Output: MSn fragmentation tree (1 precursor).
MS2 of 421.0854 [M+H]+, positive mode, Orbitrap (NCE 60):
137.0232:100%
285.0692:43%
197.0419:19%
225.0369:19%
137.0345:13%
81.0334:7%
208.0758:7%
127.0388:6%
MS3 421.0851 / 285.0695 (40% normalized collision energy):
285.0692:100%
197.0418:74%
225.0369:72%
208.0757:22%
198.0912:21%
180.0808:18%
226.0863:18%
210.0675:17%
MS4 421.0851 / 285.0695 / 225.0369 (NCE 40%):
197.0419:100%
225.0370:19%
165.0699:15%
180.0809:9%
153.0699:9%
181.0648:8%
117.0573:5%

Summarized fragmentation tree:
C22H17N2O5S+, minus C7H4O3 gives C15H13N2O2S+, minus CH4N2O gives C14H9OS+
Top-ranked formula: C22H16N2O5S. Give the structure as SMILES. O=C(Nc1nc(-c2ccc(O)c(O)c2)c(-c2ccccc2)s1)c1ccc(O)c(O)c1. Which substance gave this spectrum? COH29.
